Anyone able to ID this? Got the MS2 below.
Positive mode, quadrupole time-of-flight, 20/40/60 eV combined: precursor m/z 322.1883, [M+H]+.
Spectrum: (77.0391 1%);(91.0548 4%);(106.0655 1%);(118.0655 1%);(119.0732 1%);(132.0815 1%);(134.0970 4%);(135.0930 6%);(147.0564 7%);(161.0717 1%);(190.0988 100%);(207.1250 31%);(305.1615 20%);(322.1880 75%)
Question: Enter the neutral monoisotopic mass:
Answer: 321.1801
Question: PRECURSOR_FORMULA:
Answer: C15H24N5O3+
Question: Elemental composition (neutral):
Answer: C15H23N5O3
Question: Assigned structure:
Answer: NC(=O)c1cc(C2CCCN(CC(=O)N3CCOCC3)C2)n[nH]1
Question: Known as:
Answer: 3-{1-[2-(morpholin-4-yl)-2-oxoethyl]piperidin-3-yl}-1H-pyrazole-5-carboxamide
